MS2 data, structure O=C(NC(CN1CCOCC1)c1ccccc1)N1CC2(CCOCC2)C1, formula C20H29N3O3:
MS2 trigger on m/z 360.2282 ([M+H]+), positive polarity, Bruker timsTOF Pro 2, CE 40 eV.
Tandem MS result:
```
Masse 190.124, Int. 100 [C12H16NO+]
Masse 273.160, Int. 23 [C16H21N2O2+]
Masse 233.129, Int. 16 [C13H17N2O2+]
Masse 154.087, Int. 7 [C8H12NO2+]
Masse 105.071, Int. 4 [C8H9+]
Masse 81.071, Int. 3 [C6H9+]
```
Collision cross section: 195.6
